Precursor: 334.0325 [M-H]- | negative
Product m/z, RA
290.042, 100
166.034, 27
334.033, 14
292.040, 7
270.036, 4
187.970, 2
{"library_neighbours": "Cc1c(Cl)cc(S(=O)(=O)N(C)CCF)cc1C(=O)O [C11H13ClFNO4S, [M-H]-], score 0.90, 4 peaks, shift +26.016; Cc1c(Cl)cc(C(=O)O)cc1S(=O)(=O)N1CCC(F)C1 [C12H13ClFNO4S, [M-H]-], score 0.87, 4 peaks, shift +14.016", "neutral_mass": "335.0394", "formula": "C13H15ClFNO4S", "neutral_losses": "CO2 (carbon dioxide) to 290.042", "smiles": "Cc1c(Cl)cc(S(=O)(=O)N2CCCC(F)C2)cc1C(=O)O", "name": "3-chloro-5-[(3-fluoropiperidin-1-yl)sulfonyl]-2-methylbenzoic acid", "instrument": "Bruker timsTOF Pro 2", "collision_energy": "20 eV", "ccs": "173.2"}
